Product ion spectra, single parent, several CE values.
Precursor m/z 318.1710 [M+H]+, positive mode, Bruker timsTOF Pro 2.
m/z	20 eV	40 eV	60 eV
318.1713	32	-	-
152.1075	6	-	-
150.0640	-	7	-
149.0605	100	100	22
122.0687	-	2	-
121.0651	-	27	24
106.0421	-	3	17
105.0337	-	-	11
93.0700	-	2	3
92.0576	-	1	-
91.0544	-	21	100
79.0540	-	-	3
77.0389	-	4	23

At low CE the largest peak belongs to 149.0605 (C9H9O2+); by high CE, 91.0544 (C7H7+) is largest.
1. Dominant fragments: 149.0605 C9H9O2+, 121.0651 C8H9O+, 106.0421 C7H6O+, 105.0337 C7H5O+, 91.0544 C7H7+, 77.0389 C6H5+
2. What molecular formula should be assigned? C18H23NO4
3. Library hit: 1-(3-methoxy-4-methylbenzoyl)-octahydro-1H-cyclopenta[b]pyridine-4-carboxylic acid
4. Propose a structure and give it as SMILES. C(=O)(O)C1CCN(C(=O)c2ccc(C)c(OC)c2)C2CCCC12
